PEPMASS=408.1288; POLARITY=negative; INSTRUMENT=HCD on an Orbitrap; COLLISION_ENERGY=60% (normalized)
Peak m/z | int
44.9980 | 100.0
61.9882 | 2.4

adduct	[M+HCOO]-
candidate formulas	C17H16F3N5O (-0.3 ppm), C11H18FN7O6 (+0.9 ppm), C15H21N7S2 (+1.7 ppm), C18H21NO7 (-3.3 ppm), C12H25ClF2N3O3P (+4.4 ppm); 43 CHNOPSFCl formulas within 5 ppm
formula	C17H16F3N5O
smiles	Cn1cc(C(=O)NCCc2ccn(-c3ccccc3)n2)c(C(F)(F)F)n1
